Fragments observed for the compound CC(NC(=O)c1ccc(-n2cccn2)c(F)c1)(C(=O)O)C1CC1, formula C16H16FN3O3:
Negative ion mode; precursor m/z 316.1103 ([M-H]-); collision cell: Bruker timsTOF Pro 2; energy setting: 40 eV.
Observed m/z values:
<pre>
114.0348:65%
141.0459:86% C9H5N2-
161.0523:100% C9H6FN2-
</pre>
CCS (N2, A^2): 178.7
